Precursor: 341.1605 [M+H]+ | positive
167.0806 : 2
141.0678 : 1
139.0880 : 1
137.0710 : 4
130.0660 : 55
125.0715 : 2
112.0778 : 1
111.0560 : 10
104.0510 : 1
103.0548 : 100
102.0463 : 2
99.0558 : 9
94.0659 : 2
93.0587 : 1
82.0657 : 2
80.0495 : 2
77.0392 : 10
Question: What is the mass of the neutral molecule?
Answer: 340.1535
Question: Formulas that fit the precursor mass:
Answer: C18H20N4O3 (-0.9 ppm), C12H21N8O2P (+2.1 ppm), C13H20F4N4O2 (+2.9 ppm), C12H22F2N4O5 (-7.7 ppm), C14H26ClFN2O4 (-9.7 ppm); 49 CHNOPSFCl formulas within 10 ppm
Question: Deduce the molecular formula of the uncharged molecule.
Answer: C18H20N4O3
Question: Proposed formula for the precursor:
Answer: C18H21N4O3+
Question: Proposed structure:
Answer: Cn1cc(OC2COCC2NC(=O)Cc2ccccc2CC#N)cn1
Question: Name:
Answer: 2-[2-(cyanomethyl)phenyl]-N-[(3S,4S)-4-[(1-methyl-1H-pyrazol-4-yl)oxy]oxolan-3-yl]acetamide
Question: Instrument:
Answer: Bruker timsTOF Pro 2
Question: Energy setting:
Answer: 60 eV
Question: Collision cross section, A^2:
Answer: 170.5
